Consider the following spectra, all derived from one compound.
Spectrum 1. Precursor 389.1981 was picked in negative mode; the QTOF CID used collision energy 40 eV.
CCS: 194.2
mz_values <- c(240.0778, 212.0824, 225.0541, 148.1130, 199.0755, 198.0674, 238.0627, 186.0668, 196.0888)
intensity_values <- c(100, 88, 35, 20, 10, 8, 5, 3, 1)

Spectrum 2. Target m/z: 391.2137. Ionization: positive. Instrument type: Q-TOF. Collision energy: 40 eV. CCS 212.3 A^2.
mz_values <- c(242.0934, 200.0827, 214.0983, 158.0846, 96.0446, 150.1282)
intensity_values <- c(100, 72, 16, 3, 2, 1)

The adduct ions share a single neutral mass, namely 390.2054 from 389.1981 as [M-H]-, 390.2064 from 391.2137 as [M+H]+.
1. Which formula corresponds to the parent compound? C23H26N4O2
2. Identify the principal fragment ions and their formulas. from the [M-H]- precursor, 240.0778 C13H10N3O2-, 225.0541 C12H7N3O2-, 212.0824 C12H10N3O-, 198.0674 C11H8N3O-, 148.1130 C10H14N-
3. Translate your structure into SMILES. Cc1nc(-c2cccnc2)[nH]c(=O)c1CCC(=O)N(C)c1ccc(C(C)C)cc1
